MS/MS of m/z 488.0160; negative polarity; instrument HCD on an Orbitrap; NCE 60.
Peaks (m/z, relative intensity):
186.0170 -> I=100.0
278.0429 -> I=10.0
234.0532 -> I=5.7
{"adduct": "[M+Cl]-", "formula": "C18H13F6NO4S", "smiles": "N#Cc1c(Oc2cccc(OS(=O)(=O)CCCC(F)(F)F)c2)cccc1C(F)(F)F", "name": "BAY 59-3074"}
